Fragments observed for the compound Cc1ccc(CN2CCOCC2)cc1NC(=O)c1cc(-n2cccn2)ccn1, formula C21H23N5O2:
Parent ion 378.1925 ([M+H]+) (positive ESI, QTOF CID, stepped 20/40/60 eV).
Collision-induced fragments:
Peak m/z | 69.045 | 76.018 | 117.045 | 144.056 | 172.051 | 205.076 | 206.084 | 244.100 | 245.105 | 246.103 | 248.105 | 263.129 | 273.114 | 275.115 | 276.101 | 291.125 | 378.193
rel_int | 3 | 6 | 2 | 82 | 6 | 4 | 9 | 3 | 5 | 6 | 2 | 5 | 70 | 3 | 9 | 100 | 40
label | C3H5N2+ | C5H2N+ | - | C8H6N3+ | C9H6N3O+ | C14H9N2+ | C14H10N2+ | - | - | C16H12N3+ | - | C16H15N4+ | C17H13N4+ | - | - | C17H15N4O+ | C21H24N5O2+
Collision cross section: 199.7
